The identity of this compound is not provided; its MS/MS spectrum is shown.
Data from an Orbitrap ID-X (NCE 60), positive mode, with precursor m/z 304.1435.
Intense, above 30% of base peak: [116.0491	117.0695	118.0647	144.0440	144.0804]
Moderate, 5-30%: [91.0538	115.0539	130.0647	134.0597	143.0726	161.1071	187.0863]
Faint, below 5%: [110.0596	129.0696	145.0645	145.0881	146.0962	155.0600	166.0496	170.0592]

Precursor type [M+H]+; M(neutral) = 304.1435 - 1.0073 = 303.1362 Da.
Entry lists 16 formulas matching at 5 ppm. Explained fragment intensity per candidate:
C14H17F4N3 +1.2 ppm, 67%
C9H15F2N9O -1.8 ppm, 73%
C12H14FN9 +2.0 ppm, 68%
C19H17N3O -3.1 ppm, 99%
With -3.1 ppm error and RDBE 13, C19H17N3O fits the fragments better than the alternatives.
Identify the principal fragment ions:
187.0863 C11H11N2O+, loss of C8H7N
144.0804 C10H10N+, loss of C9H8N2O
144.0440 C9H6NO+, loss of C10H12N2
118.0647 C8H8N+, loss of C11H10N2O
117.0695 C9H9+, loss of C10H9N3O
116.0491 C8H6N+, loss of C11H12N2O
115.0539 C9H7+, loss of C10H11N3O
Assign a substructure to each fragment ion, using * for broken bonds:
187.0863 *C(=O)NN=C1CCCc2ccccc21
144.0804 *N=C1CCCc2ccccc21
144.0440 *C(=O)c1c[nH]c2ccccc12
118.0647 *c1c[nH]c2ccccc12
Spectrum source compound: O=C(NN=C1CCCc2ccccc21)c1c[nH]c2ccccc12, C19H17N3O.
